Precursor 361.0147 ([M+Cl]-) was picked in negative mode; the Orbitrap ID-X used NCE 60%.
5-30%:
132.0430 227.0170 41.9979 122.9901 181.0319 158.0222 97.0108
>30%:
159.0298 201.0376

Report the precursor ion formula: C13H9ClF3N4OS-. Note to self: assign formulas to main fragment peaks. 41.9979 CNO-. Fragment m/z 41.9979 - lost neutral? C12H9ClF3N3S. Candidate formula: C13H9F3N4OS. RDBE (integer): 10. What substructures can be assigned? amide, thiophene, pyrazole, pyrimidine, trifluoromethyl. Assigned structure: O=C(Cc1cccs1)Nc1cnc2cc(C(F)(F)F)nn2c1.
